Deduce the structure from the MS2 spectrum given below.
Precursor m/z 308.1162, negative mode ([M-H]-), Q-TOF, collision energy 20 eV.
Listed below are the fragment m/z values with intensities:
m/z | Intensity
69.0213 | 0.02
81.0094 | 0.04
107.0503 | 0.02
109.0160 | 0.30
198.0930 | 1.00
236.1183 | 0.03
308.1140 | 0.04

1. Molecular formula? C16H15N5O2
2. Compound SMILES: Cc1ccc(Oc2ccccc2NC(=O)Cn2cnnn2)cc1
